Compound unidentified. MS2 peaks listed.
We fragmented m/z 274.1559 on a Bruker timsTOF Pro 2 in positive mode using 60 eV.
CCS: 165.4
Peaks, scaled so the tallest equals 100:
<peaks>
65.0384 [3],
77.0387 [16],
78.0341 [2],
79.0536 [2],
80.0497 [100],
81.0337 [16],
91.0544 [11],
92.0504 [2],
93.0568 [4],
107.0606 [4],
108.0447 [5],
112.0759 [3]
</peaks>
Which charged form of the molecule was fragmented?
[M+H]+
Exact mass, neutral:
273.1477
Calculated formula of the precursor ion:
C15H20N3O2+
MS2 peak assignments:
108.0447 C6H6NO+; 80.0497 C5H6N+; 77.0387 C6H5+
m/z 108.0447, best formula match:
C6H6NO+
The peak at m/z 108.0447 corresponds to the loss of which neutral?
C9H14N2O
Top-ranked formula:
C15H19N3O2
What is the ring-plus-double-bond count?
8
Groups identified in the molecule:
pyridine; pyrimidine
Assigned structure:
CCOc1cccc(Cn2cnc(C(C)C)cc2=O)n1
What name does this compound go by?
3-[(6-ethoxypyridin-2-yl)methyl]-6-(propan-2-yl)-3,4-dihydropyrimidin-4-one
